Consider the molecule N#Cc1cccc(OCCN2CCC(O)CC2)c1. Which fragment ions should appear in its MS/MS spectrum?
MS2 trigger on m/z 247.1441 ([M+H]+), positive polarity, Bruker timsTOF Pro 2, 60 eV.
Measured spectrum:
strong (>30%): 68.0497 [C4H6N+] 72.0445 [C3H6NO+] 82.0652 [C5H8N+] 91.0546 [C7H7+] 102.0337 [C7H4N+] 116.0501 [C8H6N+]
medium (5-30%): 67.0417 [C4H5N+] 74.0157 [C6H2+] 75.0230 [C6H3+] 76.0183 84.0809 [C5H10N+] 89.0388 [C7H5+] 96.0811 [C6H10N+] 100.0764 [C5H10NO+] 101.0395 [C8H5+] 117.0569 [C8H7N+]
